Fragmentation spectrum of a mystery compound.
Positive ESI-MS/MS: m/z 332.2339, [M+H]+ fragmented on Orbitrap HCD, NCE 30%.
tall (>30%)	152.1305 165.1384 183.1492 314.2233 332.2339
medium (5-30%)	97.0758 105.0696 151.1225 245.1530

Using [M+H]+, the arithmetic 332.2339 - 1.0073 gives 331.2266 Da for M.
A 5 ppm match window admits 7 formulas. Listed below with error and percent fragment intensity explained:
C12H29N9S -0.1 ppm, 53%
C16H30FN3O3 -1.5 ppm, 91%
C19H29N3O2 +2.0 ppm, 100%
C9H27F2N9O2 +3.2 ppm, 68%
C14H30ClN7 +4.5 ppm, 47%
C19H29N3O2 (+2.0 ppm, RDBE 7) gives the best fit to the product ions.
Product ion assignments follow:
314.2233 C19H28N3O+, loss of water (H2O)
183.1492 C10H19N2O+, loss of C9H11NO
165.1384 C10H17N2+, loss of C9H13NO2
152.1305 C9H16N2+, loss of C10H14NO2
151.1225 C9H15N2+, loss of C10H15NO2
105.0696 C8H9+, loss of C11H21N3O2
97.0758 C5H9N2+, loss of C14H21NO2
Fragments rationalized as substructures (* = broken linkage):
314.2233 *C(CN1CCN(CC(=O)NCc2ccc(C)cc2)CC1)C1CC1
183.1492 *CN1CCN(CC(O)C2CC2)CC1
165.1384 *CN1CCN(CC(*)C2CC2)CC1
152.1305 *C(CN1CCN(*)CC1)C1CC1
Output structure Cc1ccc(CNC(=O)CN2CCN(CC(O)C3CC3)CC2)cc1, formula C19H29N3O2.
